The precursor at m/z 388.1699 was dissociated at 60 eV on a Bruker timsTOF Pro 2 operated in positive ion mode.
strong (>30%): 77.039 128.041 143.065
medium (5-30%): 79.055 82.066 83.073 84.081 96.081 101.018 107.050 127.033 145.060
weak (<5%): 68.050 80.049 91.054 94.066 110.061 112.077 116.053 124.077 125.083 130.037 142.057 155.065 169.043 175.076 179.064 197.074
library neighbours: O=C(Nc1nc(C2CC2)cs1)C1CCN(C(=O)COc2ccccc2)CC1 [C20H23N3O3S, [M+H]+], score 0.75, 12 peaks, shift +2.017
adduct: [M+H]+
formula: C20H25N3O3S
groups: amide, benzene ring, piperidine, thiazole
smiles: CC(C)c1csc(NC(=O)C2CCN(C(=O)COc3ccccc3)CC2)n1
name: 1-(2-phenoxyacetyl)-N-[4-(propan-2-yl)-1,3-thiazol-2-yl]piperidine-4-carboxamide
